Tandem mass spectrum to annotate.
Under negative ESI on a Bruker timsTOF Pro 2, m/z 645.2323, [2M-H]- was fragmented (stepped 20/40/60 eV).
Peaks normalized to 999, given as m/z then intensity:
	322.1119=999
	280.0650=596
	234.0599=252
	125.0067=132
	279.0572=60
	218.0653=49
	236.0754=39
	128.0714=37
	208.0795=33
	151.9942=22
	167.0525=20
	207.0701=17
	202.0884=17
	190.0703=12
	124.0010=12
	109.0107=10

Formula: C16H21NO4S
Smiles: CC(C)S(=O)c1ccc(C(=O)N2CCCCC2C(=O)O)cc1
